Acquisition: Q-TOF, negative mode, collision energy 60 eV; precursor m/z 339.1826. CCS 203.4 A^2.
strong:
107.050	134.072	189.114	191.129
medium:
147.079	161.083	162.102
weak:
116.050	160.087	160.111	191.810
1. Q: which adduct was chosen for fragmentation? [M-H]-
2. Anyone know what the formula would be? C19H24N4O2
3. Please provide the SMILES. Cc1ccccc1OCC(=O)N1CCC(c2n[nH]c(C3CC3)n2)CC1
